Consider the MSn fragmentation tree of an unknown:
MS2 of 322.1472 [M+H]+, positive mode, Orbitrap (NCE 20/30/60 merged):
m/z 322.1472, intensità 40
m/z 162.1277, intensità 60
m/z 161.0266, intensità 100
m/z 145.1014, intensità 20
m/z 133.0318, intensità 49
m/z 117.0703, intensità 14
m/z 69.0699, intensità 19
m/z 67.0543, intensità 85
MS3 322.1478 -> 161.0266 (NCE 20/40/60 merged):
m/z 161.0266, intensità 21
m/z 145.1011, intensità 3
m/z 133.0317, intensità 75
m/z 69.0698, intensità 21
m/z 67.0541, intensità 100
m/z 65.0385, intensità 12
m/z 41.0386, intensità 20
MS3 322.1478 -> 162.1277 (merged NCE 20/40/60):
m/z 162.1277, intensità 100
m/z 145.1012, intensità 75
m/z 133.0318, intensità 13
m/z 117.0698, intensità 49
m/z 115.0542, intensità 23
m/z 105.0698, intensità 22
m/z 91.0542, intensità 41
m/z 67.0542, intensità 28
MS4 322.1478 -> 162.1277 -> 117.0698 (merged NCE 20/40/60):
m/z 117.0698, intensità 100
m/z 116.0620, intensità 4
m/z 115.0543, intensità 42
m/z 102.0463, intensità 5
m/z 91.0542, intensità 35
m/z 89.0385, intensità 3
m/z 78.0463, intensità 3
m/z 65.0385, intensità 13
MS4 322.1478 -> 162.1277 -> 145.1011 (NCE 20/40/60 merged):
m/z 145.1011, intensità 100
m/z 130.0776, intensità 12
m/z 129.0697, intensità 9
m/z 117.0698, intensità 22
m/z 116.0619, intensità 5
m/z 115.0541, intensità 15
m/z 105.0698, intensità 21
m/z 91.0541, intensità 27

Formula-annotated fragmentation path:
C17H24NO3S+ -(C11H15N)-> C6H9O3S+
C17H24NO3S+ -(C6H8O3S)-> C11H16N+ -(C2H7N)-> C9H9+
C17H24NO3S+ -(C6H8O3S)-> C11H16N+ -(H3N)-> C11H13+
Formula	C17H23NO3S
Smiles	CC1(C)c2ccccc2CCN1C(=O)C1CCS(=O)(=O)CC1
